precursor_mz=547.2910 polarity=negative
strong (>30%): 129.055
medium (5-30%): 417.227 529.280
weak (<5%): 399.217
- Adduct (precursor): [M-H]-
- Which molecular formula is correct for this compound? C30H44O9
- Write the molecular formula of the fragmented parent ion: C30H43O9-
- MS2 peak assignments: 529.280 C30H41O8-, 417.227 C24H33O6-, 129.055 C6H9O3-
- What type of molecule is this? Prenol lipids
- To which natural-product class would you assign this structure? Terpenoids; Triterpenoids; Lanostane, Tirucallane and Euphane triterpenoids
- Which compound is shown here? 20-Hydroxylganoderic acid G
- Tentative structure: CC(CC(=O)CC(C)(O)C1CC(=O)C2(C)C3=C(C(=O)C(O)C12C)C1(C)CCC(O)C(C)(C)C1CC3O)C(=O)O
- Most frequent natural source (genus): Ganoderma
- MS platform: Orbitrap ID-X
- CE: NCE 20
